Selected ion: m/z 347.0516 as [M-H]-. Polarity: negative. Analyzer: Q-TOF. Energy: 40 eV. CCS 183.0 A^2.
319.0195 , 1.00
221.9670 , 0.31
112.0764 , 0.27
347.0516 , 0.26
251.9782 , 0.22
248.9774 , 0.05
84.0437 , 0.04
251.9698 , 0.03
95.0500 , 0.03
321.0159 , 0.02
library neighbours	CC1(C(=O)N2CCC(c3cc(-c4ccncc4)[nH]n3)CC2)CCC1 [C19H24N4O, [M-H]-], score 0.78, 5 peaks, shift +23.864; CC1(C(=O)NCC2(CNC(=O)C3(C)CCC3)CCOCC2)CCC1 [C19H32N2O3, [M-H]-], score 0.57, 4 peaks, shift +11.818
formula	C15H17BrN4O
groups	amide, benzene ring, aryl bromide
name	N-{[3-(4-bromophenyl)-1H-1,2,4-triazol-5-yl]methyl}-1-methylcyclobutane-1-carboxamide
smiles	CC1(C(=O)NCc2nc(-c3ccc(Br)cc3)n[nH]2)CCC1
